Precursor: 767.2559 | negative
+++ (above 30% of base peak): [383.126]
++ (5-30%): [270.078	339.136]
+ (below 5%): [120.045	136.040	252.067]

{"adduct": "[2M-H]-", "formula": "C20H20N2O6", "fragments": "383.126 C20H19N2O6-, 339.136 C19H19N2O4-, 120.045 C7H6NO-", "smiles": "c1ccc(OCc2cccc(C(=O)N3CCOCC3C(=O)O)c2)c(C(N)=O)c1", "instrument": "Bruker timsTOF Pro 2", "collision_energy": "40 eV", "ccs": "263.6"}
